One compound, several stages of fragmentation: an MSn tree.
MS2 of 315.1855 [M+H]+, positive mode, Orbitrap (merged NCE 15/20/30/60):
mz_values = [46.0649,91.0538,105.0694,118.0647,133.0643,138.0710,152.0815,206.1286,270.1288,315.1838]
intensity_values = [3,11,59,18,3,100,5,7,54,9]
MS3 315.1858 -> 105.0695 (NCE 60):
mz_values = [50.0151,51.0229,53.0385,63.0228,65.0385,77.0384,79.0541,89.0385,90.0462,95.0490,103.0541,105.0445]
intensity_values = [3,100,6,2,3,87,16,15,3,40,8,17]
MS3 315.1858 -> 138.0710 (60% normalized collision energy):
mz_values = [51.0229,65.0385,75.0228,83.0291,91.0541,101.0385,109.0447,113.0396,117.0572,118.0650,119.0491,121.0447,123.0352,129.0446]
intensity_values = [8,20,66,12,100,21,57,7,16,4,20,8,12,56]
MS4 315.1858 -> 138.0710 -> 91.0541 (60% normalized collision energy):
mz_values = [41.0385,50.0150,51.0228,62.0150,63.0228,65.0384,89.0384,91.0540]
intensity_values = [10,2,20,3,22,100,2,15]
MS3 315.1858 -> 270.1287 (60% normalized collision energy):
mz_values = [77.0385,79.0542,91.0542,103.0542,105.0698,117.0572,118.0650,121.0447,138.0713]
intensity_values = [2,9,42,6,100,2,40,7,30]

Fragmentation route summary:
C19H24FN2O+ -(C11H15FN2O)-> C8H9+
C19H24FN2O+ -(C11H15NO)-> C8H9FN+ -(CH2FN)-> C7H7+
C19H24FN2O+ -(C2H7N)-> C17H17FNO+
formula	C19H23FN2O
smiles	C(CC(=O)NCC(c1ccc(F)cc1)N(C)C)c1ccccc1
